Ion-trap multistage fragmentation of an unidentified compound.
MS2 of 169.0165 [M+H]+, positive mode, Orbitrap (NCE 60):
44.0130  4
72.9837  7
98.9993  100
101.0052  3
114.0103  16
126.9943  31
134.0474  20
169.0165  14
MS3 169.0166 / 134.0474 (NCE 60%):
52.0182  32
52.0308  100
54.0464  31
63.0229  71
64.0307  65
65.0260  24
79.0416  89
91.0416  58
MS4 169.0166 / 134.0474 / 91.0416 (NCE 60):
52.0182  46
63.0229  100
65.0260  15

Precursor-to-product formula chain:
C7H6ClN2O+, minus Cl gives C7H6N2O+, minus CHNO gives C6H5N+
Question: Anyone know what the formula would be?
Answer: C7H5ClN2O
Question: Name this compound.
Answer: Zoxazolamine
Question: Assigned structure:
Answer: Nc1nc2cc(Cl)ccc2o1
